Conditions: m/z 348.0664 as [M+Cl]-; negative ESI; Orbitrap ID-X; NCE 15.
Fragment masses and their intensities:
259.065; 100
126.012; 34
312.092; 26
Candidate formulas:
C7H14ClF2N9O (-2.5 ppm), C17H16ClN3O (-3.8 ppm), C8H17F2N7S2 (+4.8 ppm); 25 CHNOPSFCl formulas within 5 ppm
Elemental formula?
C17H16ClN3O
Label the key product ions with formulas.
312.092 C17H15ClN3O-; 259.065 C14H12ClN2O-; 126.012 C6H5ClN-
What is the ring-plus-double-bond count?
11
Best-matching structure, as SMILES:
N#CCCN(Cc1ccccc1)C(=O)Nc1ccc(Cl)cc1
